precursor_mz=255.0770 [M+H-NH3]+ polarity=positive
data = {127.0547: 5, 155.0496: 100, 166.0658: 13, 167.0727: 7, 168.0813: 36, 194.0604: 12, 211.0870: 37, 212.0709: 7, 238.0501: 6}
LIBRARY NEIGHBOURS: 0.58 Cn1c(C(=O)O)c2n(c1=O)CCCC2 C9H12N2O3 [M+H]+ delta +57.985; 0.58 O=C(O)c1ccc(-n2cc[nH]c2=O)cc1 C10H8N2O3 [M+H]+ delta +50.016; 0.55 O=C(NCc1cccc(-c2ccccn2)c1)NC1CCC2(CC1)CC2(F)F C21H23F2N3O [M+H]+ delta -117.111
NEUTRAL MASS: 271.0957
CANDIDATE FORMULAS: C7H19ClN5O2P (-0.8 ppm), C9H16F3N3OS (-1.3 ppm), C14H13N3O3 (+2.1 ppm), C11H20ClF2NS (-3.8 ppm), C14H13F4N (-7.9 ppm); 25 CHNOPSFCl formulas within 10 ppm
FORMULA: C14H13N3O3
SMILES: NC(=O)C(NC(=O)c1ccc2ccccc2c1)C(N)=O
INSTRUMENT: Bruker timsTOF Pro 2
COLLISION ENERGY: 20 eV
